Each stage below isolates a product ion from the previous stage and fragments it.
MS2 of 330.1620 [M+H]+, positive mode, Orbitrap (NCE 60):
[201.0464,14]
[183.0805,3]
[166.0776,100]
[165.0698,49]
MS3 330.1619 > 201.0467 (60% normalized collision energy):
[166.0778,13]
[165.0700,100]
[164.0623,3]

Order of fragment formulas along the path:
C20H25ClNO+ -(C7H15NO)-> C13H10Cl+
1. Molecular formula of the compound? C20H24ClNO
2. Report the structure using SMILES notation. Clc1ccc(C(OCCN2CCCCC2)c2ccccc2)cc1
3. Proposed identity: cloperastine
